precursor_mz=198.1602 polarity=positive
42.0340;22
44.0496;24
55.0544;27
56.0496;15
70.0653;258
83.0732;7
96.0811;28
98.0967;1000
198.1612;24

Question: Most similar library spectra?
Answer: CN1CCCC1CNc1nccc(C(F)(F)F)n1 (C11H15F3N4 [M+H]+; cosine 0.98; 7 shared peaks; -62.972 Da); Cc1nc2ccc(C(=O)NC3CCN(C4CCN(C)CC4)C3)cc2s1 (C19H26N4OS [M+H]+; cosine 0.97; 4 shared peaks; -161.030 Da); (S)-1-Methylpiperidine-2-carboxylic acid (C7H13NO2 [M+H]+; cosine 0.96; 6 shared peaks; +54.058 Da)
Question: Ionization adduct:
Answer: [M+H]+
Question: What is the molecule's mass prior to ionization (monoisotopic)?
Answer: 197.1528
Question: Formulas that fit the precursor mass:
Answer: C10H19N3O (+0.6 ppm)
Question: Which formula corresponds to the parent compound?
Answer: C10H19N3O
Question: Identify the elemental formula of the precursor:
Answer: C10H20N3O+
Question: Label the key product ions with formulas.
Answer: 98.0967 C6H12N+, 70.0653 C4H8N+
Question: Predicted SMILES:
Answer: CN1CCCC(N2CCNCC2=O)C1
Question: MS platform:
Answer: Orbitrap ID-X
Question: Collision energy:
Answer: NCE 45
